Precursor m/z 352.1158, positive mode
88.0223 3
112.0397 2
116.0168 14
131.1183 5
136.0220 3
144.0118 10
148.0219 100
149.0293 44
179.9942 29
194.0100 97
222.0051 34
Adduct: [M+H]+
Formula: C16H21N3O2S2
Precursor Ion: C16H22N3O2S2+
Fragments: 222.0051 C10H8NOS2+, 194.0100 C9H8NS2+, 179.9942 C8H6NS2+, 149.0293 C8H7NS+, 148.0219 C8H6NS+, 144.0118 C5H6NO2S+, 131.1183 C6H15N2O+, 116.0168 C4H6NOS+
Smiles: CC(C)NC(=O)CN(C)C(=O)CSCc1nc2ccccc2s1
Instrument: Bruker timsTOF Pro 2
Collision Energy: 40 eV
Ccs: 179.3
